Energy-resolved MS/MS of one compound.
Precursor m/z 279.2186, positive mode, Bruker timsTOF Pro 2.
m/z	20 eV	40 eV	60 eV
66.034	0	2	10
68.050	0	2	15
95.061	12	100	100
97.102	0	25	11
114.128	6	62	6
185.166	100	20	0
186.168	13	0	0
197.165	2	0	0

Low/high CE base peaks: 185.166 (C10H21N2O+) / 95.061 (C5H7N2+).
{"adduct": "[M+H]+", "formula": "C15H26N4O", "name": "N-(cyclohexylmethyl)-2-{methyl[(3-methyl-1H-pyrazol-4-yl)methyl]amino}acetamide", "smiles": "Cc1n[nH]cc1CN(C)CC(=O)NCC1CCCCC1"}
